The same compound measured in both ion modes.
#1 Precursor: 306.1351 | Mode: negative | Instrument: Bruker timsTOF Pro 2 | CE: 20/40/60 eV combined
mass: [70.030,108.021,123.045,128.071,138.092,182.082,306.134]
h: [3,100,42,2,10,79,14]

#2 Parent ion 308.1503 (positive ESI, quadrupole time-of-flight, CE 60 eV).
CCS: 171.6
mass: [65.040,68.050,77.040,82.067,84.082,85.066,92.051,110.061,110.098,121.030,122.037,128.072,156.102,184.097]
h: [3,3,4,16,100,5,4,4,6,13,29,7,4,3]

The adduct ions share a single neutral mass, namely 307.1424 from 306.1351 as [M-H]-; 307.1430 from 308.1503 as [M+H]+.
Which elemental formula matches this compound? C16H21NO5. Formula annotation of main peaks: from the [M+H]+ precursor, 128.072 C6H10NO2+, 122.037 C7H6O2+, 121.030 C7H5O2+, 84.082 C5H10N+, 82.067 C5H8N+. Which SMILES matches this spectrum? O=C(O)C1(C)CCN(C(=O)CCOc2ccccc2OC)C1.
